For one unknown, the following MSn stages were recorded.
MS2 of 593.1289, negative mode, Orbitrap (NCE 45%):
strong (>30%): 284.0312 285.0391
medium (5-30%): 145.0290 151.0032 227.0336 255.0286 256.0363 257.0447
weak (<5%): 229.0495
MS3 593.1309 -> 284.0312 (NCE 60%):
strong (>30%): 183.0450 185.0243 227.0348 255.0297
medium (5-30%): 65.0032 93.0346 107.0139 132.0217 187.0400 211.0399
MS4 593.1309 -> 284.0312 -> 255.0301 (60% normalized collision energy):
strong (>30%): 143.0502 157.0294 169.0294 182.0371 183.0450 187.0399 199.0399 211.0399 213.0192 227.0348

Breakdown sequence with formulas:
C30H25O13- -(C15H17O7)-> C15H8O6- -(CHO)-> C14H7O5-
ADDUCT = [M-H]-
FORMULA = C30H26O13
CLASS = Phenylpropanoids and polyketides > Flavonoids > Flavonoid glycosides
NP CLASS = Shikimates and Phenylpropanoids > Flavonoids > Flavonols
SMILES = O=C(C=Cc1ccc(O)cc1)OCC1OC(Oc2c(-c3ccc(O)cc3)oc3cc(O)cc(O)c3c2=O)C(O)C(O)C1O
NAME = Tiliroside
